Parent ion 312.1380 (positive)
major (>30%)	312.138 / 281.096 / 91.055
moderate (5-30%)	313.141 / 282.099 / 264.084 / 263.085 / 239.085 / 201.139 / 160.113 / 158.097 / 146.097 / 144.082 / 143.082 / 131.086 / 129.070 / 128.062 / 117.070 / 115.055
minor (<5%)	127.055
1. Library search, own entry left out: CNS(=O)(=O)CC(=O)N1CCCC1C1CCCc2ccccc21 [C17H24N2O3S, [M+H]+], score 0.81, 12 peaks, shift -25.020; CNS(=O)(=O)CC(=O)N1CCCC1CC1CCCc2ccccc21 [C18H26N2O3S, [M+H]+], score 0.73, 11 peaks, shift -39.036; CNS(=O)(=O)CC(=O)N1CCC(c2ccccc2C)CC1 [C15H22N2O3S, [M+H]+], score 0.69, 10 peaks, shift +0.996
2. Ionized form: [M+H]+
3. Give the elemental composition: C14H21N3O3S
4. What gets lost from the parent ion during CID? CH5N (methylamine) to 281.096
5. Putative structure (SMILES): CNS(=O)(=O)CC(=O)N1CC(CN)C(c2ccccc2)C1
6. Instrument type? Bruker timsTOF Pro 2
7. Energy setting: 20/40/60 eV combined
8. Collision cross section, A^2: 170.8
